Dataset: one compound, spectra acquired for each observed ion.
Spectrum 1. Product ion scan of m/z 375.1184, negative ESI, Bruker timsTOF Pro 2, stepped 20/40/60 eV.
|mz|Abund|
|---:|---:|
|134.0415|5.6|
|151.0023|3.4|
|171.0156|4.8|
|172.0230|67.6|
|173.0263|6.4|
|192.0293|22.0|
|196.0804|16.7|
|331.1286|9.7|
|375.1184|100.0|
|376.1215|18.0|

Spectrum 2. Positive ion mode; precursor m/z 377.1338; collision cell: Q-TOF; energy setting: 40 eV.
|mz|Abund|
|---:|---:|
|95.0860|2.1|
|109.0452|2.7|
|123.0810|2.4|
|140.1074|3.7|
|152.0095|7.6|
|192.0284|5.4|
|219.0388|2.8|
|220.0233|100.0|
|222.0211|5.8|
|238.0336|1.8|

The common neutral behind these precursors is 376.1257 from 375.1184 as [M-H]-; 376.1265 from 377.1338 as [M+H]+.
FORMULA: C19H21FN2O3S
FRAGMENTS: from the [M-H]- precursor, 331.1286 C18H20FN2OS-, 192.0293 C10H7FNS-, 172.0230 C10H6NS-
SMILES: O=C(O)CCC1CCCCN1C(=O)c1csc(Cc2ccccc2F)n1
